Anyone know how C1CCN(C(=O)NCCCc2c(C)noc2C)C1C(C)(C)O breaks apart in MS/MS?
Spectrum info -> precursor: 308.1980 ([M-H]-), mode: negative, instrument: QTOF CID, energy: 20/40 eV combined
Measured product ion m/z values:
```text
'108.0465': 25,
'112.0768': 491,
'128.1060': 117,
'179.0796': 192,
'250.1542': 188,
'308.1990': 999
```
